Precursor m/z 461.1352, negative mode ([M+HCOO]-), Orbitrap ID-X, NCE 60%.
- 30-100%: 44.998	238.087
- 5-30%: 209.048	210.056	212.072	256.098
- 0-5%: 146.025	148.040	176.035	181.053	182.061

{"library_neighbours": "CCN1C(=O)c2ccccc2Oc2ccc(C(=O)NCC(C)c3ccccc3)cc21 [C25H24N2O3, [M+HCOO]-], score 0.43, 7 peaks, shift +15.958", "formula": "C24H20N2O5", "smiles": "CCN1C(=O)c2ccccc2Oc2ccc(C(=O)NCc3ccc4c(c3)OCO4)cc21", "name": "N-(1,3-BENZODIOXOL-5-YLMETHYL)-10-ETHYL-11-OXO-10,11-DIHYDRODIBENZO[B,F][1,4]OXAZEPINE-8-CARBOXAMIDE"}
